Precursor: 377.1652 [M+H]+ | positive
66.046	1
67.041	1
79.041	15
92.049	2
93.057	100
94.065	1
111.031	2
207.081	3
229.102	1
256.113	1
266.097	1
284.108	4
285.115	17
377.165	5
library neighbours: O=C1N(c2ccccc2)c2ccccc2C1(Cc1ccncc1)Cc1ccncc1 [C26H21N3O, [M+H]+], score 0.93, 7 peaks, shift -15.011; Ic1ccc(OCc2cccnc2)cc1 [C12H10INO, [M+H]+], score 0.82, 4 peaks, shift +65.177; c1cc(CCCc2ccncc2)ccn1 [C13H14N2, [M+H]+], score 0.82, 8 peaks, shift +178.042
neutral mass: 376.1576
formula: C26H20N2O
rdbe: 18
class: Benzenoids > Anthracenes
groups: ketone, benzene ring, pyridine
smiles: c1cccc2c1C(=O)c1ccccc1C2(Cc1ccncc1)Cc1ccncc1
instrument: Orbitrap ID-X
collision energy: stepped or merged NCE 20/30/60
